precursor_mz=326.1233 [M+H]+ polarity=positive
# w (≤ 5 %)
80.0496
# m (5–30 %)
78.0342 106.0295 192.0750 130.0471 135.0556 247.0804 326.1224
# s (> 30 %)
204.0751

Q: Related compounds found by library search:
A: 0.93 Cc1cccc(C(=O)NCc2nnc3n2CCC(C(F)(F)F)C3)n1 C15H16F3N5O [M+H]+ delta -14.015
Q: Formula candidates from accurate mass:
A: C9H20N5O6P (+2.8 ppm), C14H14F3N5O (+3.0 ppm), C14H22F3NS2 (+4.5 ppm); 45 CHNOPSFCl formulas within 10 ppm
Q: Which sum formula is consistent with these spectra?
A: C14H14F3N5O
Q: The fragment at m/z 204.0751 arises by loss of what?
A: C6H6N2O
Q: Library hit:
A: N-{[6-(trifluoromethyl)-5H,6H,7H,8H-[1,2,4]triazolo[4,3-a]pyridin-3-yl]methyl}pyridine-2-carboxamide
Q: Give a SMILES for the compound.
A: O=C(NCc1nnc2n1CC(C(F)(F)F)CC2)c1ccccn1
Q: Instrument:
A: Bruker timsTOF Pro 2
Q: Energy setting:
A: 40 eV
Q: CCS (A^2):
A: 170.1
